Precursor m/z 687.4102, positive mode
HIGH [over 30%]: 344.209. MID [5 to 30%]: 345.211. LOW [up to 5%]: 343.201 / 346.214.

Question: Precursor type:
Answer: [2M+H]+
Question: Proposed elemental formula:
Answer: C18H25N5O2
Question: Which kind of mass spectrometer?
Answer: Bruker timsTOF Pro 2
Question: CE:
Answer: 20 eV
Question: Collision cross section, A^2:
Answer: 280.0
